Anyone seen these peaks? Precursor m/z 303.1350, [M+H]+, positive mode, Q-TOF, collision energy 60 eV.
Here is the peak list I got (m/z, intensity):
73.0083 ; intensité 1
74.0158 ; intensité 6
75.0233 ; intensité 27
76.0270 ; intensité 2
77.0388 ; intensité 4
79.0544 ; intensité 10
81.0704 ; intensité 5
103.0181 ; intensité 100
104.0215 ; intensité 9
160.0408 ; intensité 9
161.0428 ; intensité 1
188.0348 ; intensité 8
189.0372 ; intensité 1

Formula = C16H18N2O4
Smiles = c1(C(=O)NCCC2CCCO2)ccc2c(c1)C(=O)N(C)C2=O
